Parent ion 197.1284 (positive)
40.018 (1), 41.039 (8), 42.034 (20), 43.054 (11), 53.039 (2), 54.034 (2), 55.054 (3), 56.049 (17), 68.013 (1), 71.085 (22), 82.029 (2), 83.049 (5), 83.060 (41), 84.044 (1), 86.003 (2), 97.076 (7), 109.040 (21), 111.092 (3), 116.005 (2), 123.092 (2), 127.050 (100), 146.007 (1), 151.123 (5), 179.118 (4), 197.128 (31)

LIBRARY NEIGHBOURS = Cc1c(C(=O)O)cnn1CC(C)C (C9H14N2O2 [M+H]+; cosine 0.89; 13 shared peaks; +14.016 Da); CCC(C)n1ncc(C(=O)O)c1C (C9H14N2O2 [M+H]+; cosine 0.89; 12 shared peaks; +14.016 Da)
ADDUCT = [M+H]+
CANDIDATE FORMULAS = C10H16N2O2 (-0.3 ppm), C5H17ClN6 (+4.1 ppm)
FORMULA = C10H16N2O2
SMILES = Cc1c(C(=O)O)cnn1C(C)C(C)C
INSTRUMENT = Orbitrap ID-X, MSn scans merged into one pseudo-MS2
COLLISION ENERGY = merged NCE 15/20/30/40/60
